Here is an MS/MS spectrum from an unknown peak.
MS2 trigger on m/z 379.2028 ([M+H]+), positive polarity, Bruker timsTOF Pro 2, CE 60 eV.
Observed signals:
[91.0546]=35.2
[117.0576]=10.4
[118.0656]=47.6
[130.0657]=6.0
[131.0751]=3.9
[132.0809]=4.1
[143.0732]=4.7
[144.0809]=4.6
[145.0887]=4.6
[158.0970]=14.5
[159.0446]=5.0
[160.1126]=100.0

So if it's [M+H]+, the molecule itself is 379.2028 - 1.0073 = 378.1955 Da.
Of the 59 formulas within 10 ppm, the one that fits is C23H26N2O3 (+3.1 ppm, RDBE 12).
Product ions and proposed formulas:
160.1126 C11H14N+, loss of C12H13NO3
158.0970 C11H12N+, loss of C12H15NO3
118.0656 C8H8N+, loss of C15H19NO3
117.0576 C8H7N+, loss of C15H20NO3
91.0546 C7H7+, loss of C16H20N2O3; benzyl/tropylium
Assign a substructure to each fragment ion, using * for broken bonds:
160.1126 *Cc1ccccc1N1CCCC1
158.0970 *Cc1ccccc1N1CCCC1
118.0656 *c1ccccc1CN(*)C
117.0576 *c1ccccc1CN(*)C
We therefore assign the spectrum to c1ccc(N2CCCC2)c(CN(C)C(=O)c2oc3ccccc3c2COC)c1, a compound of formula C23H26N2O3.
